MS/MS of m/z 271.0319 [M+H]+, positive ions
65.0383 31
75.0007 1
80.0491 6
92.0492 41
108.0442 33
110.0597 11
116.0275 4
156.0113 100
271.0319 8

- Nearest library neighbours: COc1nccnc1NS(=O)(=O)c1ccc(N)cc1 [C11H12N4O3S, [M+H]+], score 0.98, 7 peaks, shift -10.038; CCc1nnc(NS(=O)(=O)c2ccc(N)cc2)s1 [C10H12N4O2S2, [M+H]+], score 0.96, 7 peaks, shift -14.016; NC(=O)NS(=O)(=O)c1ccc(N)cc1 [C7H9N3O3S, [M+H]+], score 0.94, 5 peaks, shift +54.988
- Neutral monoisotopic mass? 270.0245
- What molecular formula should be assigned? C9H10N4O2S2
- Assign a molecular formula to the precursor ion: C9H11N4O2S2+
- Proper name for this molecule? sulfamethizole
- Candidate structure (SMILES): Cc1nnc(NS(=O)(=O)c2ccc(N)cc2)s1
- Instrument: Orbitrap ID-X
- Collision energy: NCE 20/30/60 merged
